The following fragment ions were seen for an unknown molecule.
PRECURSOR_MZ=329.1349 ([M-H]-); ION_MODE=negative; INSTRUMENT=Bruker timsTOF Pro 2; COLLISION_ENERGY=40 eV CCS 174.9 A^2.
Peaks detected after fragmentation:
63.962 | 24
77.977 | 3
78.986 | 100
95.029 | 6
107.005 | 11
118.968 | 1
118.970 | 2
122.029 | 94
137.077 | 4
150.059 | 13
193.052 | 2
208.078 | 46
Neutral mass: 330.1413
Annotate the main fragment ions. 150.059 C5H12NO2S-, 137.077 C9H10F-, 122.029 C3H8NO2S-, 78.986 CH3O2S-, 63.962 O2S-
Top-ranked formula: C15H23FN2O3S
Degree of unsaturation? 5
Structure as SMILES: CCN(CC)S(=O)(=O)CC(=O)NC(C)(C)c1cccc(F)c1
